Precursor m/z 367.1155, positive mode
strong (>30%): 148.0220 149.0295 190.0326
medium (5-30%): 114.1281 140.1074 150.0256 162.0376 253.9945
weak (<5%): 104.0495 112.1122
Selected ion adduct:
[M+H]+
Molecular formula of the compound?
C17H22N2O3S2
Candidate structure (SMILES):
O=C(CS(=O)(=O)Cc1nc2ccccc2s1)N1CCCCCCC1
Which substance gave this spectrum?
1-(azocan-1-yl)-2-[(1,3-benzothiazol-2-yl)methanesulfonyl]ethan-1-one
Instrument:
Bruker timsTOF Pro 2
Collision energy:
40 eV
Collision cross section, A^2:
182.0
